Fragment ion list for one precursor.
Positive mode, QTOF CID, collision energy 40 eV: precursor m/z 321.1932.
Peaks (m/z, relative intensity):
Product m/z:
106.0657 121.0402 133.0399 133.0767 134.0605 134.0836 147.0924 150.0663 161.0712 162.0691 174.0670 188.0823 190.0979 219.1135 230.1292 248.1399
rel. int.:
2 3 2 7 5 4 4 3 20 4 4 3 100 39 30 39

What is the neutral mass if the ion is [M+H]+? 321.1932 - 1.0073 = 320.1859 Da.
Within 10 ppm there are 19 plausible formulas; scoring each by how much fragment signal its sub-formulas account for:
C16H24N4O3 +3.4 ppm, 96%
C11H25ClN8O +6.1 ppm, 31%
C10H25N8O2P +6.6 ppm, 42%
C11H24F4N4O2 +7.4 ppm, 26%
C9H21FN10O2 +8.2 ppm, 81%
C16H24N4O3 accounts for the largest share of fragment intensity and is selected (+3.4 ppm, RDBE 7).
Candidate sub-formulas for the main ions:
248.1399 C13H18N3O2+, loss of C3H7NO
230.1292 C13H16N3O+, loss of C3H9NO2
219.1135 C12H15N2O2+, loss of C4H10N2O
190.0979 C10H12N3O+, loss of C6H13NO2
161.0712 C9H9N2O+, loss of C7H16N2O2
134.0605 C8H8NO+, loss of C8H17N3O2
133.0767 C8H9N2+, loss of C8H16N2O3
Matched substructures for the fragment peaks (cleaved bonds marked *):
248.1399 *CNC(=O)c1ccc(N2CC(C)OC(C)C2)nc1
219.1135 *C(=O)c1ccc(N2CC(C)OC(C)C2)nc1
Taken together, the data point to CCNC(=O)CNC(=O)c1ccc(N2CC(C)OC(C)C2)nc1 (C16H24N4O3).
